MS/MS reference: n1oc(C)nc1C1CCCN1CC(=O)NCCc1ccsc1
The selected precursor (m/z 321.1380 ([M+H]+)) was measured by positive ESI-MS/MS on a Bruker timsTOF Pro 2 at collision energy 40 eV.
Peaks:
|| peak_mz || Intensity ||
|| 239.103 || 2 ||
|| 237.106 || 27 ||
|| 180.085 || 3 ||
|| 166.098 || 5 ||
|| 111.027 || 8 ||
|| 84.081 || 14 ||
|| 82.065 || 100 ||
|| 80.049 || 2 ||
|| 70.065 || 4 ||
